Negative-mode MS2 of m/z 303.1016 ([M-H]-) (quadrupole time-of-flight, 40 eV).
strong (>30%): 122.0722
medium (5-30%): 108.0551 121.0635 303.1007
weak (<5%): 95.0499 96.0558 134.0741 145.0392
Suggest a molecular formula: C15H17ClN4O. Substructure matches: amide; benzene ring; pyrrolidine; aryl chloride. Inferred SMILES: Cc1nc(C2CCN(C(=O)c3ccc(Cl)c(C)c3)C2)n[nH]1.
